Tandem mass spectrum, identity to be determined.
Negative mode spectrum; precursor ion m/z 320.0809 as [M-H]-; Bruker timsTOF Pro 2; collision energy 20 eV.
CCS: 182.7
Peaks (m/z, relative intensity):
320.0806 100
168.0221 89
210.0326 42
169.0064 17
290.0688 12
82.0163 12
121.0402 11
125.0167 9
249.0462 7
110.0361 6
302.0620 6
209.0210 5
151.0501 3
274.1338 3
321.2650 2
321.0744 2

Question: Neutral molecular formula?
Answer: C15H16ClN3O3
Question: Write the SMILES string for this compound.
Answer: n1cc(OC2COCC2NC(=O)c2ccc(Cl)cc2C)c[nH]1
